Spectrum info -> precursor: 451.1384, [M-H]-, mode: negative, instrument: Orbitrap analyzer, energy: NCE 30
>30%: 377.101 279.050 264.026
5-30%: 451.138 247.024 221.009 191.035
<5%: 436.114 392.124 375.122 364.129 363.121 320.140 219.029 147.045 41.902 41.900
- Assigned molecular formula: C25H24O8
- Which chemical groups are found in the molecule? ester, lactone, phenol, methoxy, benzene ring
- Report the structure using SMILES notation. COC(=O)C1(Cc2ccc3c(c2)C=CC(C)(C)O3)OC(=O)C(OC)=C1c1ccc(O)c(O)c1
